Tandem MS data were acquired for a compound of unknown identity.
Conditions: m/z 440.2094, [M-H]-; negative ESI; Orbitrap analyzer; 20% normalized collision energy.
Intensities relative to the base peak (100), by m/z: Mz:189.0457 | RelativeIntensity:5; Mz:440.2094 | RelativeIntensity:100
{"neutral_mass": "441.2165", "precursor_ion": "C26H26N5O2-", "formula": "C26H27N5O2", "rdbe": "16", "groups": "amide; tertiary amine; benzene ring; pyridine; morpholine; pyrazole", "smiles": "O=C(NCCCN1CCOCC1)c1cc(-c2ccccc2)nc2n[nH]c(-c3ccccc3)c12", "name": "N-[3-(MORPHOLIN-4-YL)PROPYL]-3,6-DIPHENYL-2H-PYRAZOLO[3,4-B]PYRIDINE-4-CARBOXAMIDE"}
